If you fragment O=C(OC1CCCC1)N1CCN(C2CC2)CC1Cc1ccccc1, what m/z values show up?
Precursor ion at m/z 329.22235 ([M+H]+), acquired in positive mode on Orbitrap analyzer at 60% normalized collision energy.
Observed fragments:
```text
(69.06951,27)
(91.05383,19)
(97.07563,100)
(98.09601,29)
(105.06950,12)
(117.06949,16)
(126.11472,98)
(129.06947,11)
```
